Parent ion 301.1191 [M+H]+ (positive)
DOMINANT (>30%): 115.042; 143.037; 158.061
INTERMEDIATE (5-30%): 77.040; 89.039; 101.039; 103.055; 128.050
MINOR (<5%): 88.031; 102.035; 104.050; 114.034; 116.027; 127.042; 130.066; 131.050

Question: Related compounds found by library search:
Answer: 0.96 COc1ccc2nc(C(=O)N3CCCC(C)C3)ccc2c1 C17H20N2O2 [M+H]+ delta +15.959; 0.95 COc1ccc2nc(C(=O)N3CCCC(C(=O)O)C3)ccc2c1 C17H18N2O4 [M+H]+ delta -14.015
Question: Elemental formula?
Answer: C16H16N2O4
Question: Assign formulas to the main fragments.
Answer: 158.061 C10H8NO+; 143.037 C9H5NO+; 115.042 C8H5N+
Question: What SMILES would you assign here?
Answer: COc1ccc2nc(C(=O)N(CC(=O)O)C3CC3)ccc2c1
Question: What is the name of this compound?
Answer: 2-[N-cyclopropyl-1-(6-methoxyquinolin-2-yl)formamido]acetic acid
Question: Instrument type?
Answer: Bruker timsTOF Pro 2
Question: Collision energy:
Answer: 60 eV
Question: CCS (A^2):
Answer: 166.1
